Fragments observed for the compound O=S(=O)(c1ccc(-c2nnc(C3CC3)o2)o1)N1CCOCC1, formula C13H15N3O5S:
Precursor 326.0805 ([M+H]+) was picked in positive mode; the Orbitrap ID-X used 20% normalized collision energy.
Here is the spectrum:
"mz","Abund"
"56.049","27"
"84.044","36"
"86.060","115"
"88.075","60"
"150.022","29"
"326.080","999"
